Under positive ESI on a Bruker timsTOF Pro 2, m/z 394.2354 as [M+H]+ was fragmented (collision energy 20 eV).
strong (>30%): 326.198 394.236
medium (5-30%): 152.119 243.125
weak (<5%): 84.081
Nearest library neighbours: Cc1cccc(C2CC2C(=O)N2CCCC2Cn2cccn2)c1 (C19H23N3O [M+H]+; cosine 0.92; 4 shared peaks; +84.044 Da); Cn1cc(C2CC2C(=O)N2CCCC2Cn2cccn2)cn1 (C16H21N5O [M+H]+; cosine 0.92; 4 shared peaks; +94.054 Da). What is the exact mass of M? 393.2277. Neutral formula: C21H27N7O. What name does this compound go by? N-[3-tert-butyl-1-(pyridin-2-yl)-1H-pyrazol-5-yl]-2-[(1H-imidazol-1-yl)methyl]pyrrolidine-1-carboxamide. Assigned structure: c1(C(C)(C)C)cc(NC(=O)N2CCCC2Cn2ccnc2)n(-c2ccccn2)n1.
